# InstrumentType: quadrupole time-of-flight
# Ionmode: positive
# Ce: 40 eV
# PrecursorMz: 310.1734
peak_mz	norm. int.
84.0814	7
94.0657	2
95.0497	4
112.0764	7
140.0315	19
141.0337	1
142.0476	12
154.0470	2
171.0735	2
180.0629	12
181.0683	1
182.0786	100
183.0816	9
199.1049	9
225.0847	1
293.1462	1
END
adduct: [M+H]+
formula: C16H21F2N3O
groups: amide, primary amine, aniline nitrogen, benzene ring, pyrrolidine, aryl fluoride
smiles: NC1CCCC1C(=O)NC1CCN(c2c(F)cccc2F)C1
name: 2-amino-N-[1-(2,6-difluorophenyl)pyrrolidin-3-yl]cyclopentane-1-carboxamide
